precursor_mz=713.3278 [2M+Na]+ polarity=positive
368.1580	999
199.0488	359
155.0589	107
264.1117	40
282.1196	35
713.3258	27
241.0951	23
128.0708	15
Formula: C18H23N3O4
Fragments: 368.1580 C18H23N3NaO4+, 264.1117 C14H15N3NaO+, 199.0488 C9H8N2NaO2+, 155.0589 C8H8N2Na+
Smiles: n12cc(C(=O)OC3CCN(C(=O)OC(C)C)CC3)nc1cccc2C
Instrument: Bruker timsTOF Pro 2
Collision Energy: 20/40/60 eV combined
Ccs: 265.7
